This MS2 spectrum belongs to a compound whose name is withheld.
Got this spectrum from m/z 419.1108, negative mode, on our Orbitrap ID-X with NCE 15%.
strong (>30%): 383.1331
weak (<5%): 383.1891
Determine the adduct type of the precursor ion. [M+Cl]-. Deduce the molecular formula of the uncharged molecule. C17H19F3N4O3. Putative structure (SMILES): CN1C(=O)NC2(CCN(CC(=O)Nc3ccccc3C(F)(F)F)CC2)C1=O.
